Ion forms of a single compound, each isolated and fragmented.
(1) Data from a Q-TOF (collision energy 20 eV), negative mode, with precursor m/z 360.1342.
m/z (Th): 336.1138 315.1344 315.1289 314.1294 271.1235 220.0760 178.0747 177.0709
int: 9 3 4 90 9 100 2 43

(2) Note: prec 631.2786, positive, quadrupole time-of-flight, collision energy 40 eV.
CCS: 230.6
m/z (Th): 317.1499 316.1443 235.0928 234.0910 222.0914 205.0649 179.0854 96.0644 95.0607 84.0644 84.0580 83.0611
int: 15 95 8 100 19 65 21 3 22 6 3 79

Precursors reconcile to 315.1360 from 360.1342 as [M+HCOO]-, 315.1357 from 631.2786 as [2M+H]+.
Q: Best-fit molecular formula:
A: C12H21N5O3S
Q: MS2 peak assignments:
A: from the [M+HCOO]- precursor, 314.1294 C12H20N5O3S-, 220.0760 C7H14N3O3S-, 177.0709 C6H13N2O2S-
Q: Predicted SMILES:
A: Cc1[nH]ncc1CNC(=O)N1CCCN(S(C)(=O)=O)CC1
